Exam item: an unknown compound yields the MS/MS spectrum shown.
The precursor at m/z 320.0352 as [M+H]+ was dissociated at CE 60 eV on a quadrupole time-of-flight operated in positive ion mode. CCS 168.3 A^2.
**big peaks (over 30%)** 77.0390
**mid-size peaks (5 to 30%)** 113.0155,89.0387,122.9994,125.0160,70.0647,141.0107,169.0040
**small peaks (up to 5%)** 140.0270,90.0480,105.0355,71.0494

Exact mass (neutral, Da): 319.0281. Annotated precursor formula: C12H15ClNO5S+. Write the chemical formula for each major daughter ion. 113.0155 C6H6Cl+, 89.0387 C7H5+, 77.0390 C6H5+. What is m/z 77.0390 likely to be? C6H5+. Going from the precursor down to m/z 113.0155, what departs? C6H9NO5S. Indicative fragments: 125.0160 = chlorobenzyl, 77.0390 = phenyl. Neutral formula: C12H14ClNO5S. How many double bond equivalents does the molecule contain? 6. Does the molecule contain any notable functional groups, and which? carboxylic acid; alcohol; sulfonamide; benzene ring; aryl chloride. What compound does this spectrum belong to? 3-chloro-5-{[2-(hydroxymethyl)azetidin-1-yl]sulfonyl}-2-methylbenzoic acid. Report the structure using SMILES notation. Cc1c(Cl)cc(S(=O)(=O)N2CCC2CO)cc1C(=O)O.
